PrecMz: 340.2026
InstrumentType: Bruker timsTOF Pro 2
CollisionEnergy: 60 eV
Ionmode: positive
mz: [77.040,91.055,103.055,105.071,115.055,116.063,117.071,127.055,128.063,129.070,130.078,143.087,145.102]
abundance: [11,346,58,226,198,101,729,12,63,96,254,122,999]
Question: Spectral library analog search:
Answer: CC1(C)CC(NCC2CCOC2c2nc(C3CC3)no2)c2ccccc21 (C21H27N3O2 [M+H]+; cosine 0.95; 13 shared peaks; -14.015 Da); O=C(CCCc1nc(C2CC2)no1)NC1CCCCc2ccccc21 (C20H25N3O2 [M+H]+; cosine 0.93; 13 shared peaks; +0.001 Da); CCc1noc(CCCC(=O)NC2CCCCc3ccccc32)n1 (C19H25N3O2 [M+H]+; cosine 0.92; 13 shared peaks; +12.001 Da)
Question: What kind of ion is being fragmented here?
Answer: [M+H]+
Question: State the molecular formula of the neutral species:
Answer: C20H25N3O2
Question: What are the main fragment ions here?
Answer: 145.102 C11H13+, 117.071 C9H9+, 91.055 C7H7+
Question: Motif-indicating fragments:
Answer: 91.055 = benzyl/tropylium
Question: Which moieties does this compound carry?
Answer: amide, benzene ring, piperidine
Question: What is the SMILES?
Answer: Cc1noc(C2CCN(C(=O)C3(C)CCCc4ccccc43)CC2)n1
